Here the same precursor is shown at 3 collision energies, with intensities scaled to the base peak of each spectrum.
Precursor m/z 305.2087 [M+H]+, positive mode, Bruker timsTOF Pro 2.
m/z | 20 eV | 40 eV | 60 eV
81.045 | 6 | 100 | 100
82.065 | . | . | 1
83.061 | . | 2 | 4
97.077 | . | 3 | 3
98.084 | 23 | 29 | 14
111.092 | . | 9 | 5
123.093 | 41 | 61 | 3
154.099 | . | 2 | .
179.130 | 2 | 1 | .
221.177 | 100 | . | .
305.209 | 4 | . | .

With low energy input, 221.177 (C12H21N4+) is the prominent product ion; with high energy input, 81.045 (C4H5N2+) is.
{"fragments": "221.177 C12H21N4+, 123.093 C7H11N2+, 98.084 C5H10N2+, 81.045 C4H5N2+", "formula": "C15H24N6O", "smiles": "Cc1noc(C2CN(Cc3ccnn3C(C)C)CCN2C)n1"}
